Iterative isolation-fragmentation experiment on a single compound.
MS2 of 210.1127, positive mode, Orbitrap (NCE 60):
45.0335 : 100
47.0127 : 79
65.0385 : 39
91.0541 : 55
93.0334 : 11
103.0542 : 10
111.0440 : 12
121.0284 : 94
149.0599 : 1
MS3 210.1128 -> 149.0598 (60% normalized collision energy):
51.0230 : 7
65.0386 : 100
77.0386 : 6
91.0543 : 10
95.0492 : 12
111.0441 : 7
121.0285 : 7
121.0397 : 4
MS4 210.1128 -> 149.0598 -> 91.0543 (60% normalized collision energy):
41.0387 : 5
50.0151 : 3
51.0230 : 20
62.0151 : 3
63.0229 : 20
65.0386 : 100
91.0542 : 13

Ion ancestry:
C11H16NO3+ -(C2H7NO)-> C9H9O2+ -(C2H2O2)-> C7H7+
Q: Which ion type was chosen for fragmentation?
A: [M+H]+
Q: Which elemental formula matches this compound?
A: C11H15NO3
Q: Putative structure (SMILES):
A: CCOCCOc1ccccc1C(N)=O
Q: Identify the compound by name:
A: Etosalamide
